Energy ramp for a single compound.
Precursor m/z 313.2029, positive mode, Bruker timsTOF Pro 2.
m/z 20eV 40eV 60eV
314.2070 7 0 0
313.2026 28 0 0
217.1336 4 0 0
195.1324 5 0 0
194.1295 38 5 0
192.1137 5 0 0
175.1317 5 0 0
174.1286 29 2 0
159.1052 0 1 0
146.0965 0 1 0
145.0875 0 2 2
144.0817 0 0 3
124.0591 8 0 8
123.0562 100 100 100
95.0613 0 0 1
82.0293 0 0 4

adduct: [M+H]+
formula: C18H24N4O
smiles: CCC1CN(C)c2ccccc2CN1C(=O)c1cn(C)nc1C
